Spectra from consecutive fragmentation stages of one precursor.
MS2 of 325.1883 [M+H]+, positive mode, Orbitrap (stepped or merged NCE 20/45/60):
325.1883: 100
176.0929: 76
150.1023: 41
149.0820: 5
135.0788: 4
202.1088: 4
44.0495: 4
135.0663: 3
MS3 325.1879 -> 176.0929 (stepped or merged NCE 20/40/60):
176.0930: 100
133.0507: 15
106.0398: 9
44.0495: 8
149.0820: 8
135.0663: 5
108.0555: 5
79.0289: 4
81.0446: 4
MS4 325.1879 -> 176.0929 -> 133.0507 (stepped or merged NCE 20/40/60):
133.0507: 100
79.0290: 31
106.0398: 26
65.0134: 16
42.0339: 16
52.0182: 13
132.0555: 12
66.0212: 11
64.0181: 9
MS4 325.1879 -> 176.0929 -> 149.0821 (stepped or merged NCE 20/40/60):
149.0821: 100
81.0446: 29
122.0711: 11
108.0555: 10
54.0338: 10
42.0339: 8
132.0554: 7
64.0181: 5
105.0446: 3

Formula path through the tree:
C16H21N8+ -(C8H11N3)-> C8H10N5+ -(C2H5N)-> C6H5N4+
C16H21N8+ -(C8H11N3)-> C8H10N5+ -(CHN)-> C7H9N4+
Q: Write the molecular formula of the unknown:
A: C16H20N8
Q: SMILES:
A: c1nc(N2CCN(c3ncnc4c3ncn4C)CC2)ncc1CC
Q: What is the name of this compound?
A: 6-[4-(5-ethylpyrimidin-2-yl)piperazin-1-yl]-9-methyl-9H-purine
